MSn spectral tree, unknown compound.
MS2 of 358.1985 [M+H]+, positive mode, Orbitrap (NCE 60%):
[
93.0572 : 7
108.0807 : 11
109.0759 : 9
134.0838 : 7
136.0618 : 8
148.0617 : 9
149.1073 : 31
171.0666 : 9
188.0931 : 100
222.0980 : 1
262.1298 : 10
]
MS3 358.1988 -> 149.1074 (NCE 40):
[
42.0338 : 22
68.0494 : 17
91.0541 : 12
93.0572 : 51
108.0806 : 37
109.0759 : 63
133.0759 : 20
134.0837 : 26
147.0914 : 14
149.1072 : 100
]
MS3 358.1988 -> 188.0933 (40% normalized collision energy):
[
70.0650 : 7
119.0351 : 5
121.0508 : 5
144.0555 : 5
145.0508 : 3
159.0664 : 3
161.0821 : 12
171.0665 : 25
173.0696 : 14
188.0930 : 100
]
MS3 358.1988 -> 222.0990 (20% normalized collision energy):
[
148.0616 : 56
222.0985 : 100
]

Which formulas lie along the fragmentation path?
C17H24N7O2+ -(C8H11N5O2)-> C9H13N2+
C17H24N7O2+ -(C8H14N2O2)-> C9H10N5+
C17H24N7O2+ -(C8H12N2)-> C9H12N5O2+
{"formula": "C17H23N7O2", "smiles": "C1CCC(c2c(C)n[nH]c2C)N1c1ncnc2c1ncn2C(CO)CO"}
